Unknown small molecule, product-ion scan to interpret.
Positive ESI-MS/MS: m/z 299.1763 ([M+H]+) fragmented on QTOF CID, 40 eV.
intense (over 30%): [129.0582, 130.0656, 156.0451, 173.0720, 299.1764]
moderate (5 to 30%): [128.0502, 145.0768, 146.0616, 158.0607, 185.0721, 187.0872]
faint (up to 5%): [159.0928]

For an [M+H]+ ion, the uncharged species has mass 299.1763 - 1.0073 = 298.1690 Da.
We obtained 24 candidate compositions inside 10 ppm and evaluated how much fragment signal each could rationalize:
C9H24FN6O2P +2.6 ppm, 71%
C18H22N2O2 +3.0 ppm, 100%
C8H20F2N8O2 +4.3 ppm, 72%
C11H19FN8O +8.2 ppm, 57%
Fragment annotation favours C18H22N2O2, with a +3.0 ppm error and RDBE of 9.
Peak-by-peak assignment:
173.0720 C10H9N2O+, loss of C8H14O
156.0451 C10H6NO+, loss of C8H17NO
130.0656 C9H8N+, loss of C9H15NO2
129.0582 C9H7N+, loss of C9H16NO2
128.0502 C9H6N+, loss of C9H17NO2
The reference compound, CCC1(CNC(=O)c2ccnc3ccccc23)CCOCC1, has the formula C18H22N2O2.
